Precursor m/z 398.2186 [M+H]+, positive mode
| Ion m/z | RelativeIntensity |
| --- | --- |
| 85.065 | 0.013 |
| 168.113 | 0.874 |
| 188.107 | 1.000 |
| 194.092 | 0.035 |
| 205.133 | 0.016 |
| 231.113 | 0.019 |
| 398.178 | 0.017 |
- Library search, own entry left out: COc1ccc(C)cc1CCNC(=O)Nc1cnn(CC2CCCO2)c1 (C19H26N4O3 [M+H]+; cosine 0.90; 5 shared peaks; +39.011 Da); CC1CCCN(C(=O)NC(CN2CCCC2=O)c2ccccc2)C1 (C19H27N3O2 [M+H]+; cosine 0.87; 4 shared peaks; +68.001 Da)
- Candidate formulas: C21H27N5O3 (-0.2 ppm), C13H28F5N5O3 (+0.2 ppm), C14H33ClN7O2P (-2.2 ppm), C18H28FN5O4 (-3.0 ppm), C18H33F2NO4S (+3.7 ppm); 27 CHNOPSFCl formulas within 5 ppm
- Molecular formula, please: C21H27N5O3
- Key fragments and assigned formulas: 194.092 C9H12N3O2+; 188.107 C12H14NO+; 168.113 C8H14N3O+
- Which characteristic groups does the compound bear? lactam; urea; benzene ring; pyrazole
- Structure, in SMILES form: O=C(Nc1cnn(CC2CCCO2)c1)NC(CN1CCCC1=O)c1ccccc1
- Instrument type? Orbitrap ID-X
- CE: NCE 30
